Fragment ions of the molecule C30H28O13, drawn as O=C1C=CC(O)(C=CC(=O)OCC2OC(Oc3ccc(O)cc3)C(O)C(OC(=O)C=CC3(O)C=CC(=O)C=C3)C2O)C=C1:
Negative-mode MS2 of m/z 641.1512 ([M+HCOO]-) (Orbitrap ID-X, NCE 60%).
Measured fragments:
68.9979 7 C3HO2-
85.0292 3 C4H5O2-
107.0499 4 C7H7O-
108.0213 32 C6H4O2-
109.0291 100 C6H5O2-
117.0343 13 C8H5O-
133.0290 4 C8H5O2-
134.0374 3 C8H6O2-
135.0449 10 C8H7O2-
161.0241 27 C9H5O3-
